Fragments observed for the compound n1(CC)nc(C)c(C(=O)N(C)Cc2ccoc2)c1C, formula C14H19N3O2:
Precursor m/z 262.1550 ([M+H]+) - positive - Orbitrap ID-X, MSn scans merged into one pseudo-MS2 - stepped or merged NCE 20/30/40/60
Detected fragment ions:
MZ: 42.0338 51.0229 53.0384 54.0338 65.0385 67.0177 81.0333 82.0286 95.0602 122.0473 123.0552 132.0443 151.0865 164.1182 205.1335 262.1549
Relative intensity: 0.069 0.063 0.219 0.089 0.097 0.056 1.000 0.068 0.043 0.056 0.980 0.258 0.950 0.029 0.128 0.783
annotation: [C2H4N+] [C4H3+] [C4H5+] [C3H4N+] [C5H5+] [C4H3O+] [C5H5O+] - [C5H7N2+] [C6H6N2O+] [C6H7N2O+] [C8H6NO+] [C8H11N2O+] [C9H14N3+] - [C14H20N3O2+]
